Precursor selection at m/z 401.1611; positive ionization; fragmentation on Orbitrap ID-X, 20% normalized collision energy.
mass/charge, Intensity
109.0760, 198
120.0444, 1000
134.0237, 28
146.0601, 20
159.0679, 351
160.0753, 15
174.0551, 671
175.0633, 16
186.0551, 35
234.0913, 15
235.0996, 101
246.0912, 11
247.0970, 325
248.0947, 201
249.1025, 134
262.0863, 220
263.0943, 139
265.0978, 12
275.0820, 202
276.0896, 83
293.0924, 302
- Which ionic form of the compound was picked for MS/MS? [M+H]+
- Formulas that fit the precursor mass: C14H22FN8O3P (+0.4 ppm), C23H20N4O3 (+0.7 ppm), C18H29ClF3O2P (-1.9 ppm), C14H25F5O7 (+4.4 ppm), C15H24F4N4O2S (-4.5 ppm); 64 CHNOPSFCl formulas within 5 ppm
- What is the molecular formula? C23H20N4O3
- Proper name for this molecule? BoNT-IN-1
- In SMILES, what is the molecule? Cc1ccnc(NC(c2ccccc2[N+](=O)[O-])c2ccc3ccc(C)nc3c2O)c1
